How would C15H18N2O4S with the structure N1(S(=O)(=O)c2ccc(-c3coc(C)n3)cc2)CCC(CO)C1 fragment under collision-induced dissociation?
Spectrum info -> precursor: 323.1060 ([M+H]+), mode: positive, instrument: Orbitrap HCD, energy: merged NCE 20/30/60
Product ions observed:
msms = [
    (84.081,0.18,"C5H10N+"),
    (89.038,0.31),
    (100.076,0.23,"C5H10NO+"),
    (158.060,1.00,"C10H8NO+"),
    (174.055,0.23),
    (186.066,0.44),
    (222.022,0.57,"C10H8NO3S+"),
    (323.106,0.36,"C15H19N2O4S+")
]
